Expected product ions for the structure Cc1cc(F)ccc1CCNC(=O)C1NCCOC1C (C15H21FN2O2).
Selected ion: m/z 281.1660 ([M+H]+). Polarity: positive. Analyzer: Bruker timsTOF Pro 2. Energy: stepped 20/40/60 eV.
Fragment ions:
```
m=72.082 h=3 = C4H10N+,
m=80.050 h=2,
m=82.066 h=8 = C5H8N+,
m=100.076 h=100 = C5H10NO+,
m=115.055 h=3,
m=137.077 h=8 = C9H10F+,
m=154.103 h=3 = C9H13FN+,
m=281.166 h=21 = C15H22FN2O2+
```
